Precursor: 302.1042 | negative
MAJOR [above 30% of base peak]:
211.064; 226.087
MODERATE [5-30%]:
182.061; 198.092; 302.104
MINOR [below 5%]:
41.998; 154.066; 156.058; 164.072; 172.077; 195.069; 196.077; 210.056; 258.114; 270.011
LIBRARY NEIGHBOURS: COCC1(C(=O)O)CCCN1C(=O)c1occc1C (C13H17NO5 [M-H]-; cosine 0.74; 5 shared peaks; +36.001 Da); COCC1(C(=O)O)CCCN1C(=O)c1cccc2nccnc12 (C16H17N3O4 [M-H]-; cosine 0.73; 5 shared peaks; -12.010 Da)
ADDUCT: [M-H]-
CANDIDATE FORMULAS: C12H13F4N5 (+2.5 ppm), C16H17NO5 (+2.7 ppm), C9H15ClFN9 (-2.7 ppm), C14H22FNOS2 (-4.0 ppm); 18 CHNOPSFCl formulas within 5 ppm
FORMULA: C16H17NO5
DIAGNOSTIC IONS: 41.998 = cyanate
SMILES: COc1ccc(C)cc1C(=O)NCc1cc(C(=O)O)c(C)o1
NAME: 5-{[(2-methoxy-5-methylphenyl)formamido]methyl}-2-methylfuran-3-carboxylic acid
INSTRUMENT: Orbitrap ID-X, MSn scans merged into one pseudo-MS2
COLLISION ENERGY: merged NCE 20/30/40/60
